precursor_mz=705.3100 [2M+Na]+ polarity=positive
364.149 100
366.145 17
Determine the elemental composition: C16H27N3OS2
Instrument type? Bruker timsTOF Pro 2
CE: stepped 20/40/60 eV
Collision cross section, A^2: 260.9
